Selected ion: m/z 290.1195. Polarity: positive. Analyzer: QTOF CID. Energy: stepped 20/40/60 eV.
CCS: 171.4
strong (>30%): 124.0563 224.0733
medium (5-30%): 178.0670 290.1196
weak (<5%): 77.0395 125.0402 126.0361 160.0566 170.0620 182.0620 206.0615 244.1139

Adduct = [M+H]+
Formula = C16H16FNO3
Smiles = c1c(NC(=O)C2CC3C=CC2C3)ccc(CC(=O)O)c1F
Name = 2-(4-{bicyclo[2.2.1]hept-5-ene-2-amido}-2-fluorophenyl)acetic acid
